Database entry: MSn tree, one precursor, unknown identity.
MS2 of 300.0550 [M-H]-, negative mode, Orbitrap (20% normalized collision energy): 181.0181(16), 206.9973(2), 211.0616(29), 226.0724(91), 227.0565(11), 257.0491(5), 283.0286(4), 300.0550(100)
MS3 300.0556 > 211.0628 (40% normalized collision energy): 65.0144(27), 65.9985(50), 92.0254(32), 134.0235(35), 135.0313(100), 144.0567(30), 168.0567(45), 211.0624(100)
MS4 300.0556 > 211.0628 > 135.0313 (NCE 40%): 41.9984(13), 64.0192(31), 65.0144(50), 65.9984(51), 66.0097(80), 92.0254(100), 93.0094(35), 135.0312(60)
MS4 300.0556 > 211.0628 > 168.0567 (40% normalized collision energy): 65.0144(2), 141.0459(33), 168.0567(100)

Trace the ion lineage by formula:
C13H10N5O2S- -(C2H3NOS)-> C11H7N4O- -(C6H4)-> C5H3N4O-
C13H10N5O2S- -(C2H3NOS)-> C11H7N4O- -(CHNO)-> C10H6N3-
1. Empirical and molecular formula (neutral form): C13H11N5O2S
2. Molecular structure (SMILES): NC(=O)CSc1nc2[nH]ncc2c(=O)n1-c1ccccc1
